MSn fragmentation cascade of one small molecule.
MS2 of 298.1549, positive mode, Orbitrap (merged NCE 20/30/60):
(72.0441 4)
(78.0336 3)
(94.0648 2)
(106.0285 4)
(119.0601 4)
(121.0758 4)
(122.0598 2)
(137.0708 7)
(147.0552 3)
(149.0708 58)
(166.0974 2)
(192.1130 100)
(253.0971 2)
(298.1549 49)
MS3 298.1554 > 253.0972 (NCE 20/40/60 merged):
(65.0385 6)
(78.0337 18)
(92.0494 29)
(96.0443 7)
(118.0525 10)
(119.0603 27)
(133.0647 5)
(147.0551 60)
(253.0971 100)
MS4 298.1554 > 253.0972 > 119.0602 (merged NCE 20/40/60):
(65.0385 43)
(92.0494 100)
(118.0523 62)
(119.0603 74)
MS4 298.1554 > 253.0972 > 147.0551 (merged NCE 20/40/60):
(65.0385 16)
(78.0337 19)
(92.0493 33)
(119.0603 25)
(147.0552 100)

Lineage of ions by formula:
C17H20N3O2+ -(C2H7N)-> C15H13N2O2+ -(C8H6O2)-> C7H7N2+
C17H20N3O2+ -(C2H7N)-> C15H13N2O2+ -(C7H6O)-> C8H7N2O+
adduct: [M+H]+
formula: C17H19N3O2
smiles: CN(C)C(=O)c1ccc(N2CCOc3ccccc3C2)nc1
